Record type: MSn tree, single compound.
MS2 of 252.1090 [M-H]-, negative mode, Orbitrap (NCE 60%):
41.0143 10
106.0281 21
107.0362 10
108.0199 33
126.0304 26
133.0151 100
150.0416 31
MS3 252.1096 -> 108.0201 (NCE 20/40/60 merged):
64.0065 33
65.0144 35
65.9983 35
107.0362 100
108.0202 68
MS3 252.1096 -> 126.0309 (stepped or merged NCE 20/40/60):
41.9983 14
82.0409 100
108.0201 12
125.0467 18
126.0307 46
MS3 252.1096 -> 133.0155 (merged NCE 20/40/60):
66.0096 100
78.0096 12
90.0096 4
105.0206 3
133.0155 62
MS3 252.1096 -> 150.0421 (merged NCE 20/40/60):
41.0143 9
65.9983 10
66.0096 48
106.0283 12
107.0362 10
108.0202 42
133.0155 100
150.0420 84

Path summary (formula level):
C10H14N5O3- -(C5H13NO2)-> C5HN4O-
C10H14N5O3- -(C5H10O2)-> C5H4N5O-
Candidate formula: C10H15N5O3
What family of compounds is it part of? Organoheterocyclic compounds > Imidazopyrimidines
Propose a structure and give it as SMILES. Nc1nc(=O)c2ncn(CC(CO)CCO)c2[nH]1
Name: Omaciclovir
